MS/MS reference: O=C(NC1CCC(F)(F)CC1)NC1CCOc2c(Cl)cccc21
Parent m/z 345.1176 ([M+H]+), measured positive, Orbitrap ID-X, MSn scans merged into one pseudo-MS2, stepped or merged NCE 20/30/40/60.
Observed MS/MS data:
STRONG, > 30 %:
77.0385 [C6H5+], 95.0491 [C6H7O+], 103.0541 [C8H7+], 139.0308 [C8H8Cl+], 167.0259 [C9H8ClO+]
MEDIUM, 5–30 %:
51.0229 [C4H3+], 79.0541 [C6H7+], 99.0603 [C6H8F+], 131.0490 [C9H7O+], 132.0569, 159.0929 [C7H12FN2O+], 179.0993 [C7H13F2N2O+]
